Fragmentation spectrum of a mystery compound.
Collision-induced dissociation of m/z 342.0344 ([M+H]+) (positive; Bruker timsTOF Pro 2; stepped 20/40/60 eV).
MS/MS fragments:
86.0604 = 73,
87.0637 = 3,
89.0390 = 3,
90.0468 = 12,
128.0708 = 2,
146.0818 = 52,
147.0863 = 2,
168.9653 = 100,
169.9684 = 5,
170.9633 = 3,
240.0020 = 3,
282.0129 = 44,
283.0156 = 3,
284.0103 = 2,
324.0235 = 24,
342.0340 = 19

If [M+H]+ is correct, the neutral compound is 342.0344 - 1.0073 = 341.0271 Da.
Elemental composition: C14H16BrNO4, +2.5 ppm, RDBE 7.
Explaining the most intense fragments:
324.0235 C14H15BrNO3+, loss of water (H2O)
282.0129 C12H13BrNO2+, loss of acetic acid (C2H4O2)
240.0020 C10H11BrNO+, loss of C4H6O3
168.9653 C7H6Br+, loss of C7H11NO4
146.0818 C6H12NO3+, loss of C8H5BrO
90.0468 C7H6+, loss of C7H11BrNO4
86.0604 C4H8NO+, loss of C10H9BrO3
Bond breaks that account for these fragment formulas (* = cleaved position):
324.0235 *C(=O)CC1COCCN1C(=O)Cc1ccc(Br)cc1
282.0129 *C1COCCN1C(=O)Cc1ccc(Br)cc1
240.0020 *CCN(*)C(=O)Cc1ccc(Br)cc1
168.9653 *Cc1ccc(Br)cc1
The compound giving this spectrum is 2-{4-[2-(4-bromophenyl)acetyl]morpholin-3-yl}acetic acid, C14H16BrNO4, SMILES O=C(O)CC1COCCN1C(=O)Cc1ccc(Br)cc1.
